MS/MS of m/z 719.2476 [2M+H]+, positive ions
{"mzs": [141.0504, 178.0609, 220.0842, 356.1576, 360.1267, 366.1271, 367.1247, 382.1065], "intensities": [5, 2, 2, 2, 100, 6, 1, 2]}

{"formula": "C17H15F2N5O2", "fragments": "360.1267 C17H16F2N5O2+; 141.0504 C8H7F2+", "smiles": "CC(c1noc(C2CC(=O)N(c3cn[nH]c3)C2)n1)c1c(F)cccc1F", "instrument": "Bruker timsTOF Pro 2", "collision_energy": "40 eV", "ccs": "251.7"}
